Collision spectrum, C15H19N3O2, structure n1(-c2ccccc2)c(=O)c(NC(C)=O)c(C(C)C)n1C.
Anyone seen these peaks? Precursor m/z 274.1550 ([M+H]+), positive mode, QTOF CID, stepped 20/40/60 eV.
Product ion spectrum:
peak(70.0660, 80); peak(77.0395, 207)
peak(80.0504, 36); peak(84.0817, 231)
peak(94.0656, 82); peak(96.0688, 76)
peak(104.0499, 546); peak(111.0921, 965)
peak(139.0872, 149); peak(232.1451, 840)
peak(256.1451, 999); peak(274.1557, 313)
